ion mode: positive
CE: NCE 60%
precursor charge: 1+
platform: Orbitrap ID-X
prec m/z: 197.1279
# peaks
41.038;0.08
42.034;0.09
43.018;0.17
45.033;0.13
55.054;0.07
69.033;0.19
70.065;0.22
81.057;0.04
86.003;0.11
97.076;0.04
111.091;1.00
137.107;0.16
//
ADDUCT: [M+H]+
FORMULA: C10H16N2O2
GROUPS: carboxylic acid, pyrazole
SMILES: n1c(C)c(C)c(C)n1C(C)CC(=O)O
